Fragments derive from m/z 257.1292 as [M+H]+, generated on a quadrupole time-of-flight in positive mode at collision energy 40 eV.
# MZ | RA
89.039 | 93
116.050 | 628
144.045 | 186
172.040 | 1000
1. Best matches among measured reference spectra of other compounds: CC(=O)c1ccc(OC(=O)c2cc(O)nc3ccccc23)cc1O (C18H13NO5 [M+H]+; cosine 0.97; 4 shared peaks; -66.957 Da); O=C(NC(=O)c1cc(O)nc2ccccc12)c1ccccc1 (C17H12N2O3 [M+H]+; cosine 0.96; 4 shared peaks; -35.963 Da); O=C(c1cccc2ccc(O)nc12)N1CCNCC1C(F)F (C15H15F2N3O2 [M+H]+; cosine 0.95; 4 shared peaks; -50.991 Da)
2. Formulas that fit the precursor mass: C8H16N8S (+0.2 ppm), C15H16N2O2 (+2.9 ppm), C10H22FO4P (-8.0 ppm), C8H13FN8O (+8.9 ppm); 18 CHNOPSFCl formulas within 10 ppm
3. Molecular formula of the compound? C15H16N2O2
4. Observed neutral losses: C5H11N (piperidine) to 172.040
5. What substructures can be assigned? amide; benzene ring; pyridine; piperidine
6. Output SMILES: O=C(c1cccc2ccc(O)nc12)N1CCCCC1
